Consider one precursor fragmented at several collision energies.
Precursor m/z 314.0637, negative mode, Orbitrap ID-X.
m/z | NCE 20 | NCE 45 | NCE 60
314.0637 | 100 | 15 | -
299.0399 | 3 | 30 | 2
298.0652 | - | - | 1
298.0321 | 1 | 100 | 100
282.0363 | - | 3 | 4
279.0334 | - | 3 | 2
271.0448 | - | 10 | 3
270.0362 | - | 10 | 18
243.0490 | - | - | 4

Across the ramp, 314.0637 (C17H10F2NO3-) is the base peak at the low end and 298.0321 (C16H6F2NO3-) at the high end.
Adduct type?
[M-H]-
Peak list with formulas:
299.0399 C16H7F2NO3-; 298.0321 C16H6F2NO3-; 270.0362 C15H6F2NO2-
Best-fit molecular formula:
C17H11F2NO3
Structure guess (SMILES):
COc1ccc(C(=O)c2c[nH]c3cc(F)c(F)cc3c2=O)cc1
